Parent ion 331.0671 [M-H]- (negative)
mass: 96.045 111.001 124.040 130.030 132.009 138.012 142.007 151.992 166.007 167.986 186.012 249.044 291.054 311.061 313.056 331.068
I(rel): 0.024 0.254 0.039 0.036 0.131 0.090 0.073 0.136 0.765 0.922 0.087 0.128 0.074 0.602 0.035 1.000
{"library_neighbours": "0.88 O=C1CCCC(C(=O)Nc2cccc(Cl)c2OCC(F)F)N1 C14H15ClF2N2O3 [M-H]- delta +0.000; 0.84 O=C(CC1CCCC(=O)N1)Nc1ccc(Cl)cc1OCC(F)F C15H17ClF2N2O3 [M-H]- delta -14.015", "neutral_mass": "332.0739", "formula": "C14H15ClF2N2O3", "rdbe": "7", "name": "(2R)-N-[4-chloro-2-(2,2-difluoroethoxy)phenyl]-6-oxopiperidine-2-carboxamide", "smiles": "O=C1CCCC(C(=O)Nc2ccc(Cl)cc2OCC(F)F)N1", "instrument": "Bruker timsTOF Pro 2", "collision_energy": "stepped 20/40/60 eV", "ccs": "171.5"}
